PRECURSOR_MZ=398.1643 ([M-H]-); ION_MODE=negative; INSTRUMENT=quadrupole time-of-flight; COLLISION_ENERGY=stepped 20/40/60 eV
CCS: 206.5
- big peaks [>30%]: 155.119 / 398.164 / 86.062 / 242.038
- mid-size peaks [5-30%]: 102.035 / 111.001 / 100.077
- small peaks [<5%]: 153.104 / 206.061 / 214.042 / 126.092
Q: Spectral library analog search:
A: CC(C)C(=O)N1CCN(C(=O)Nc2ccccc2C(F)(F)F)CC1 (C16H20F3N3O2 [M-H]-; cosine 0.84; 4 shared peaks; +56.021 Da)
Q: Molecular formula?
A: C22H26ClN3O2
Q: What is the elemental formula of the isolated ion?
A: C22H25ClN3O2-
Q: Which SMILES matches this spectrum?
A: CC(C)C(=O)N1CCN(C(=O)NC(c2ccccc2)c2ccc(Cl)cc2)CC1
